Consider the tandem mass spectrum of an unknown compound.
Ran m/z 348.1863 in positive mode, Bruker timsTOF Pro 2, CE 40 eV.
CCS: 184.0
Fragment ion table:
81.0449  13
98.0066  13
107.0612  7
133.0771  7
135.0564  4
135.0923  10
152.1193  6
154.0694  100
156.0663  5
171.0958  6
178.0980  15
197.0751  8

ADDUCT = [M+H]+
NEUTRAL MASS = 347.1780
PRECURSOR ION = C17H26N5OS+
FRAGMENTS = 178.0980 C9H12N3O+, 154.0694 C8H12NS+, 135.0923 C8H11N2+, 98.0066 C4H4NS+, 81.0449 C4H5N2+
FORMULA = C17H25N5OS
RDBE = 8
GROUPS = urea; piperidine; pyrazole; thiazole
SMILES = CC(C)(C)c1nc(CNC(=O)N2CCCCC2c2cn[nH]c2)cs1
NAME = N-[(2-tert-butyl-1,3-thiazol-4-yl)methyl]-2-(1H-pyrazol-4-yl)piperidine-1-carboxamide
